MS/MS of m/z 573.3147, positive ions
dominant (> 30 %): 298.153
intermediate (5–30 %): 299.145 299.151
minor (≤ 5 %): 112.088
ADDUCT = [2M+Na]+
NEUTRAL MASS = 275.1634
FORMULA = C15H21N3O2
FRAGMENTS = 298.153 C15H21N3NaO2+
GROUPS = amide, pyridine, pyrrolidine
SMILES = CC(C)(C)C(=O)Nc1ccc(C(=O)N2CCCC2)cn1
NAME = 2,2-dimethyl-N-[5-(pyrrolidine-1-carbonyl)pyridin-2-yl]propanamide
INSTRUMENT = Bruker timsTOF Pro 2
COLLISION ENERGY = 40 eV
CCS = 240.9
